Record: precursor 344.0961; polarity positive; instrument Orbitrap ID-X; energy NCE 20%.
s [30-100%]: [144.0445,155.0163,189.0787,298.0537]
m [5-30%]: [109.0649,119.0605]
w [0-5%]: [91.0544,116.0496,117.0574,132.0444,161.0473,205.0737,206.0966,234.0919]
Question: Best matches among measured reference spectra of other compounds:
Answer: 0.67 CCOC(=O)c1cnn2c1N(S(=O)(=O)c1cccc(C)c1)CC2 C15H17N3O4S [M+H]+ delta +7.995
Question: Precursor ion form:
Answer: [M+H]+
Question: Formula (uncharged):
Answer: C18H17NO4S
Question: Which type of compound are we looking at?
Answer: Organoheterocyclic compounds > Indoles and derivatives > Indolecarboxylic acids and derivatives
Question: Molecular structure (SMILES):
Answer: CCOC(=O)c1cc2ccccc2n1S(=O)(=O)c1ccc(C)cc1
Question: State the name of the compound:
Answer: NOD-IN-1
